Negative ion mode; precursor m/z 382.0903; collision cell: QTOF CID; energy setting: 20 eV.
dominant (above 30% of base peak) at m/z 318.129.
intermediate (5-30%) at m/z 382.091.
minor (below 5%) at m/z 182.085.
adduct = [M-H]-
formula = C16H21N3O4S2
smiles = CCN(CC)S(=O)(=O)c1ccc(S(=O)(=O)Nc2ncccc2C)cc1
